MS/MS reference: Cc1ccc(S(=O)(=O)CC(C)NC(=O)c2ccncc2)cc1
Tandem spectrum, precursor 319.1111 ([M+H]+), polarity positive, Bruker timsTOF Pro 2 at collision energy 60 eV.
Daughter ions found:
67.042 / 2
77.038 / 4
78.034 / 7
79.042 / 37
80.049 / 10
91.055 / 3
92.050 / 11
93.058 / 100
105.045 / 3
106.066 / 78
120.081 / 7
121.076 / 10
123.056 / 4
149.072 / 3
